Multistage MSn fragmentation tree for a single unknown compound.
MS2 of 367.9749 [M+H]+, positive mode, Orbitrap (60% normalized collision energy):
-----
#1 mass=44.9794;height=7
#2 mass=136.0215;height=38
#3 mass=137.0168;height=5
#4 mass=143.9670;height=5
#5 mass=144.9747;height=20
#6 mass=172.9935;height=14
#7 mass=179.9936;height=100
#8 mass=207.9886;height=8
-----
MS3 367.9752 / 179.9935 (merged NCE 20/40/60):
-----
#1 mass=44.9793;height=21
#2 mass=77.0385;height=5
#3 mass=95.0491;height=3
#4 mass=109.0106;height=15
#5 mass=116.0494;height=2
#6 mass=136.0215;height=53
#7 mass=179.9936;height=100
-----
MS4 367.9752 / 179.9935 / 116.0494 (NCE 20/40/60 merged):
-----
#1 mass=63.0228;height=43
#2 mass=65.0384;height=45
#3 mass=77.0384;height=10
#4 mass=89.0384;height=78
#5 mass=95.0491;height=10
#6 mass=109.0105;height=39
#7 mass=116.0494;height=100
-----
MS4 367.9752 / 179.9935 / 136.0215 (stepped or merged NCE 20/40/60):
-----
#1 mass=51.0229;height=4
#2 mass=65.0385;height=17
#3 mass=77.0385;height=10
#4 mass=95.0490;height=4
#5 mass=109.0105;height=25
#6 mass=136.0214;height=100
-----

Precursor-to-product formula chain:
C14H11ClN3OS3+, minus C6H5ClN2OS gives C8H6NS2+, minus CS gives C7H6NS+
What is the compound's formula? C14H10ClN3OS3
Structure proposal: Clc1ccc(C=NNC(=O)CSc2nc3ccccc3s2)s1
